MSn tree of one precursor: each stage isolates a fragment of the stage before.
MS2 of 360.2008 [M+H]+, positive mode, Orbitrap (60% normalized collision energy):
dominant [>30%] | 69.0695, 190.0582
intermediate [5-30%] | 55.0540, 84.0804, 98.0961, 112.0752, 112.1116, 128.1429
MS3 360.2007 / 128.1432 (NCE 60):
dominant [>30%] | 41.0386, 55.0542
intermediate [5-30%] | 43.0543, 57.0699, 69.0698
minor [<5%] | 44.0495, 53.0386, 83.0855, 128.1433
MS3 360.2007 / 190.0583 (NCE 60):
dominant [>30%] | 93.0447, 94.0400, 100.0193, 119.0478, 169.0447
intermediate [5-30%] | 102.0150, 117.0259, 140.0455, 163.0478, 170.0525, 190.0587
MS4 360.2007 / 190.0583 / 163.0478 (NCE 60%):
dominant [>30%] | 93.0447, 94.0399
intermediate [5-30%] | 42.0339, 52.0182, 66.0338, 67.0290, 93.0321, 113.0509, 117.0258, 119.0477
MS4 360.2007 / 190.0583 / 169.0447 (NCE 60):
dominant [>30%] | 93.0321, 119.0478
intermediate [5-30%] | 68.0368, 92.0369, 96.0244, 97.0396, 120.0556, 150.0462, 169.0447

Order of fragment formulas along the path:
C16H25F3N5O+, minus C8H7F3N4O gives C8H18N+
C16H25F3N5O+, minus C9H18N2O gives C7H7F3N3+, minus CHN gives C6H6F3N2+
C16H25F3N5O+, minus C9H18N2O gives C7H7F3N3+, minus FH2 gives C7H5F2N3+
1. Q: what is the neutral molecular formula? C16H24F3N5O
2. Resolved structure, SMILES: CC1(C)CCCN(C(=O)NCCNc2nccc(C(F)(F)F)n2)CC1
